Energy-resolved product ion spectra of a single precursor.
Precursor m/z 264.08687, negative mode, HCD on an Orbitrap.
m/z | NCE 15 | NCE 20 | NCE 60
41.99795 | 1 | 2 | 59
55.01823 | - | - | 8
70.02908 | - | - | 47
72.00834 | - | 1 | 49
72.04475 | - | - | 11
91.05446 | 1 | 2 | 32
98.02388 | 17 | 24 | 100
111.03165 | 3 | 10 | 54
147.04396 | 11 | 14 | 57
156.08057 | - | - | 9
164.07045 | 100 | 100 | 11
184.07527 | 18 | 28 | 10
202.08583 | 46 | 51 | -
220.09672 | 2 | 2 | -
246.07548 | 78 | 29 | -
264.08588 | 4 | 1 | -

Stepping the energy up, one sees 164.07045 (C9H10NO2-) lose its lead to 98.02388 (C4H4NO2-).
1. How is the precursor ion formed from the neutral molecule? [M-H]-
2. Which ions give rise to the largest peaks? 246.07548 C13H12NO4-; 202.08583 C12H12NO2-; 184.07527 C12H10NO-; 164.07045 C9H10NO2-; 147.04396 C9H7O2-; 111.03165 C5H5NO2-; 98.02388 C4H4NO2-; 91.05446 C7H7-
3. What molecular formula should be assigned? C13H15NO5
4. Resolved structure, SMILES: O=C(O)CCC(=O)NC(Cc1ccccc1)C(=O)O
5. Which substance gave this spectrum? Succinic acid L-phenylalanine
